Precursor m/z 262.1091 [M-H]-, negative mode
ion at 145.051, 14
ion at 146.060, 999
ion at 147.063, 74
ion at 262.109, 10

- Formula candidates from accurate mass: C15H13N5 (-2.7 ppm), C12H19F2NOS (+3.2 ppm), C9H18ClN5O2 (+5.6 ppm), C8H18N5O3P (+6.3 ppm); 15 CHNOPSFCl formulas within 10 ppm
- Empirical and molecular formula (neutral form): C15H13N5
- What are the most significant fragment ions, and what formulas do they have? 146.060 C7H6N4-
- Neutral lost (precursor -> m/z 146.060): C8H6N
- Functional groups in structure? nitrile; benzene ring; pyridine; pyrazole
- Elucidated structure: Cc1n[nH]c2ncc(NCc3ccc(C#N)cc3)cc12
- Which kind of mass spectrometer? Bruker timsTOF Pro 2
- CE: 20/40/60 eV combined
- Collision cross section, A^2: 170.3
